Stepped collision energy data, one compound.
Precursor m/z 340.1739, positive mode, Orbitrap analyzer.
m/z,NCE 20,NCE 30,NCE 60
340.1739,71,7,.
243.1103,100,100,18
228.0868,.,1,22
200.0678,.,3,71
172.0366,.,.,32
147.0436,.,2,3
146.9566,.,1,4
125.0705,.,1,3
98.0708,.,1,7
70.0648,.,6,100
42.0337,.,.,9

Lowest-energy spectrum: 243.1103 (C12H14F3N2+) on top. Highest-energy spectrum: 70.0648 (C4H8N+) on top.
1. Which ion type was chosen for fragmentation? [M+H]+
2. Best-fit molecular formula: C16H20F3N5
3. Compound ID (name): 1-[(4,5-dimethyl-4H-1,2,4-triazol-3-yl)methyl]-4-[3-(trifluoromethyl)phenyl]piperazine
4. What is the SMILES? Cc1nnc(CN2CCN(c3cccc(C(F)(F)F)c3)CC2)n1C
